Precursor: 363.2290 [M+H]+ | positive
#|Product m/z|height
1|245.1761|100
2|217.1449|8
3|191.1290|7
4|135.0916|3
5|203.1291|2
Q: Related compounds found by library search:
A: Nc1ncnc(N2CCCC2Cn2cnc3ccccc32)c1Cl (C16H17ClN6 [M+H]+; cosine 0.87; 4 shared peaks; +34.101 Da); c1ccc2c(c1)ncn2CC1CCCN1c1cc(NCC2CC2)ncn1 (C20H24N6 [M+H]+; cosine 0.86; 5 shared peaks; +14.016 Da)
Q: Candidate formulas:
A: C21H26N6 (-0.5 ppm), C18H35O5P (-1.3 ppm), C18H35FN2S2 (-2.3 ppm), C20H30N2O4 (+3.2 ppm); 15 CHNOPSFCl formulas within 5 ppm
Q: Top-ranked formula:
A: C21H26N6
Q: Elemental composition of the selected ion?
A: C21H27N6+
Q: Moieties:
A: benzene ring, piperidine, pyrrolidine, imidazole, pyrimidine
Q: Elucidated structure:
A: c12ccccc1ncn2CC1CCCN1c1cc(N2CCCCC2)ncn1
Q: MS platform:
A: Orbitrap ID-X
Q: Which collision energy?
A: NCE 60%
